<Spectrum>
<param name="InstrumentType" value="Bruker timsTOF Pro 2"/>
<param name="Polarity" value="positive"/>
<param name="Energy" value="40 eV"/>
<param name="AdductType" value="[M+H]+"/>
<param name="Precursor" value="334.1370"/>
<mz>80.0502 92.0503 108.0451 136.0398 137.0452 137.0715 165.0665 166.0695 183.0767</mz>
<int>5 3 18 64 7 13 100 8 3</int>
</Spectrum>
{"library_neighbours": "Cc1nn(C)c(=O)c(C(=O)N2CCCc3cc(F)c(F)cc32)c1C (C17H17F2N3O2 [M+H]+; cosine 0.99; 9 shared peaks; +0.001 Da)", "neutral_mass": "333.1289", "candidate_formulas": "C11H23Cl2F2N5 (-0.4 ppm), C9H19ClF3N7O (+1.7 ppm), C9H24FN5O3S2 (-2.2 ppm), C17H17F2N3O2 (+2.5 ppm), C15H25FNO2PS (-9.1 ppm); 54 CHNOPSFCl formulas within 10 ppm", "formula": "C17H17F2N3O2", "groups": "amide; benzene ring; aryl fluoride", "smiles": "n1(C)nc(C)c(C)c(C(=O)N2CCCc3c(F)ccc(F)c32)c1=O"}
